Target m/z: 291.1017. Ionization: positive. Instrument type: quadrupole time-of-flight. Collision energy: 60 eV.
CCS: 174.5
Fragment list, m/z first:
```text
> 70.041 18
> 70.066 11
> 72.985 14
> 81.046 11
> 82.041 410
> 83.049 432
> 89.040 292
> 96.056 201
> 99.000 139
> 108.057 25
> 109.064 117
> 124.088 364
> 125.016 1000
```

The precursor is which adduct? [M+H]+
Exact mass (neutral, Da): 290.0934
Precursor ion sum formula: C14H16ClN4O+
Formula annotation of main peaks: 125.016 C7H6Cl+, 124.088 C6H10N3+, 96.056 C4H6N3+, 89.040 C7H5+, 82.041 C3H4N3+
Peak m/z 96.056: C4H6N3+
Name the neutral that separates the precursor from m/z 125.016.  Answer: C7H10N4O
Informative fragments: 125.016 = chlorobenzyl
Candidate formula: C14H15ClN4O
Unsaturation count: 9
What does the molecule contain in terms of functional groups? amide, benzene ring, aryl chloride
Molecular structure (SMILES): c1(CNC(=O)c2nnc3n2CCCC3)ccc(Cl)cc1
